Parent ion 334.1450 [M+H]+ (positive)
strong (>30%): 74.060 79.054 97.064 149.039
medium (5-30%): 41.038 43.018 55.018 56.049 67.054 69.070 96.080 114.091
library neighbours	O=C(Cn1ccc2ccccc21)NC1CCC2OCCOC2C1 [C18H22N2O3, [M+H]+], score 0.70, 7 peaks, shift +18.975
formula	C18H20FNO4
precursor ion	C18H21FNO4+
smiles	O=C(Cc1coc2cc(F)ccc12)N1CCOC2(CCCOC2)C1
name	1-{1,8-dioxa-4-azaspiro[5.5]undecan-4-yl}-2-(6-fluoro-1-benzofuran-3-yl)ethan-1-one
instrument	Orbitrap ID-X
collision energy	NCE 60
